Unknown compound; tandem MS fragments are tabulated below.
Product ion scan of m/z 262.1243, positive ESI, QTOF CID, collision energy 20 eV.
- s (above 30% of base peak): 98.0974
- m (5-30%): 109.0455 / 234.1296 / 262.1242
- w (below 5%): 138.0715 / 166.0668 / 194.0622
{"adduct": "[M+H-NH3]+", "neutral_mass": "278.1431", "precursor_ion": "C15H17FNO2+", "neutral_losses": "CO (carbon monoxide) to 234.1296", "diagnostic_ions": "109.0455 = fluorobenzyl", "formula": "C15H19FN2O2", "groups": "amide; benzene ring; aryl fluoride", "smiles": "O=C(Cc1ccc(F)cc1)N(CC(N)=O)C1CCCC1", "name": "N-(carbamoylmethyl)-N-cyclopentyl-2-(4-fluorophenyl)acetamide"}
